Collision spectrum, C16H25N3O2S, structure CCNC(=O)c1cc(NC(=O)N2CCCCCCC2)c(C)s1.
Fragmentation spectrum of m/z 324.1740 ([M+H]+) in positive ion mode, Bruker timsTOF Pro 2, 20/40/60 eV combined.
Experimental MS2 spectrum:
[84.080, 9] (C5H10N+), [95.085, 8] (C7H11+), [97.101, 7] (C7H13+), [98.097, 5] (C6H12N+), [112.112, 20] (C7H14N+), [114.128, 9] (C7H16N+), [140.107, 97] (C8H14NO+), [165.996, 12] (C7H4NO2S+), [211.054, 12] (C9H11N2O2S+), [253.137, 10] (C13H21N2OS+), [279.116, 7] (C14H19N2O2S+), [324.174, 100] (C16H26N3O2S+)
CCS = 185.5
